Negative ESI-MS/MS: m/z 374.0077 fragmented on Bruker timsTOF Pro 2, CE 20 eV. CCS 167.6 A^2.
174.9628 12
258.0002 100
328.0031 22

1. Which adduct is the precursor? [M+HCOO]-
2. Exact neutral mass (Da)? 329.0100
3. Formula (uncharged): C11H11ClF3NO3S
4. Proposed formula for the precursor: C12H12ClF3NO5S-
5. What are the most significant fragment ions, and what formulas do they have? 328.0031 C11H10ClF3NO3S-, 258.0002 C10H9ClNO3S-, 174.9628 C6H4ClO2S-
6. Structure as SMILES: FC(F)(F)C1(O)CCN(S(=O)(=O)c2cccc(Cl)c2)C1
